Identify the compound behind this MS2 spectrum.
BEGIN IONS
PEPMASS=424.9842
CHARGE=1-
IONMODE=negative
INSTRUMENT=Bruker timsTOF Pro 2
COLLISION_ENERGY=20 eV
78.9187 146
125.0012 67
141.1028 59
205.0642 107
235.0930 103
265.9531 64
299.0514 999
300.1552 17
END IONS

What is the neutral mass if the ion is [M+HCOO]-? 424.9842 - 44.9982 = 379.9860 Da.
Elemental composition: C12H17BrN2O3S2, -1.1 ppm, RDBE 5.
Fragment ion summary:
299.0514 C12H15N2O3S2-, loss of CH3BrO2
205.0642 C7H13N2O3S-, loss of C6H5BrO2S
141.1028 C7H13N2O-, loss of C6H5BrO4S2
78.9187 Br-, loss of C13H18N2O5S2; bromide
Substructure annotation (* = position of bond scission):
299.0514 *c1cc(S(=O)(=O)N2CCCCC2C(=O)NC)c(C)s1
205.0642 *S(=O)(=O)N1CCCCC1C(=O)NC
141.1028 *N1CCCCC1C(=O)NC
It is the C12H17BrN2O3S2 compound drawn as CNC(=O)C1CCCCN1S(=O)(=O)c1cc(Br)sc1C.
Mirror-image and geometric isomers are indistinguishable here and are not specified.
